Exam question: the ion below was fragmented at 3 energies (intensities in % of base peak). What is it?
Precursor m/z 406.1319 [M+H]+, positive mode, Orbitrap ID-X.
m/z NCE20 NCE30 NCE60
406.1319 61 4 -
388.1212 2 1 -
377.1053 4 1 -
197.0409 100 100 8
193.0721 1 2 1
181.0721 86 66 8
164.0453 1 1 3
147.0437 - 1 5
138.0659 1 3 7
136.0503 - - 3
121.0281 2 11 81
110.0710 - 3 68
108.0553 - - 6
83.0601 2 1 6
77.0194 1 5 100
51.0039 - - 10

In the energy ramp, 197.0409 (C10H7F2O2+) starts as the base peak and 77.0194 (C3H3F2+) ends as it.
Question: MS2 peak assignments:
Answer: 197.0409 C10H7F2O2+; 181.0721 C7H9N4O2+; 121.0281 C7H5O2+; 110.0710 C5H8N3+; 77.0194 C3H3F2+; 51.0039 CHF2+
Question: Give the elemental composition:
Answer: C18H17F2N5O4
Question: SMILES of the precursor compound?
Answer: c1(C(=O)NCC2(c3nccn3C)NC(=O)NC2=O)ccc(OC2CC2(F)F)cc1
